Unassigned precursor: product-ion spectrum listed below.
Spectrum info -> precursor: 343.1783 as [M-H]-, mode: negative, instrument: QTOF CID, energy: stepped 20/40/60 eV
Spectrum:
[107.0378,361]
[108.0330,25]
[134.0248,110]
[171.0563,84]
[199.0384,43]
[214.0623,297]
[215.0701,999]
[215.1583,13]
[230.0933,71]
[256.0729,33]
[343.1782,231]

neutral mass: 344.1848
precursor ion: C18H23N4O3-
fragments: 214.0623 C11H8N3O2-, 171.0563 C10H7N2O-, 134.0248 C7H4NO2-
formula: C18H24N4O3
rdbe: 9
groups: amide; benzene ring; pyrazole
smiles: CC(C)C(C)NC(=O)COc1ccc(NC(=O)c2cnn(C)c2)cc1
